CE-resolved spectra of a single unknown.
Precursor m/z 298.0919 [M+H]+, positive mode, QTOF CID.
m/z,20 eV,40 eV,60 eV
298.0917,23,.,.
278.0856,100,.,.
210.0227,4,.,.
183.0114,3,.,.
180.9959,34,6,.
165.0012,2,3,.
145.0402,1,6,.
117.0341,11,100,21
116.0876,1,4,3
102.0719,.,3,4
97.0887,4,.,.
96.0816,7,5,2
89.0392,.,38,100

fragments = 278.0856 C14H16NO3S+; 180.9959 C8H5O3S+
formula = C14H16FNO3S
smiles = CC1(F)CCCN(S(=O)(=O)c2cccc3ccoc23)C1
